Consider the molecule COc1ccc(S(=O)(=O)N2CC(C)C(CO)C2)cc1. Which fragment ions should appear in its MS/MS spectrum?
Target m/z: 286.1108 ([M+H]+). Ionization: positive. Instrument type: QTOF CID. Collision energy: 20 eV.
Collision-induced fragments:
**s (30-100%)** 171.0115 [C7H7O3S+] 286.1111 [C13H20NO4S+]
**m (5-30%)** 98.0971 [C6H12N+] 107.0495 [C7H7O+] 114.0917 [C6H12NO+] 123.0444 173.0076 268.1006 [C13H18NO3S+]
CCS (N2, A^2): 159.8
